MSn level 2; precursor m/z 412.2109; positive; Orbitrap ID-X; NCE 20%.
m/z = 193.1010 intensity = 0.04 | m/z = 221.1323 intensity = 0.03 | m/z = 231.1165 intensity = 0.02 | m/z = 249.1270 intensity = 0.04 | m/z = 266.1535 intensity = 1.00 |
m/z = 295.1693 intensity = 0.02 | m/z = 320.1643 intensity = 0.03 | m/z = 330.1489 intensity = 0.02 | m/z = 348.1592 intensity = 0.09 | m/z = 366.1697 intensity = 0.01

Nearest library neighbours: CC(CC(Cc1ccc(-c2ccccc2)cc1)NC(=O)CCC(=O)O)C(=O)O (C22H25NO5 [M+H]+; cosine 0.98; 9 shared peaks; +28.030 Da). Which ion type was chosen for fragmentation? [M+H]+. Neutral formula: C24H29NO5. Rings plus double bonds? 11. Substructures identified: carboxylic acid, ester, amide, benzene ring. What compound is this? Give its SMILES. CCOC(=O)C(C)CC(Cc1ccc(-c2ccccc2)cc1)NC(=O)CCC(=O)O. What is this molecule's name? Sacubitril.
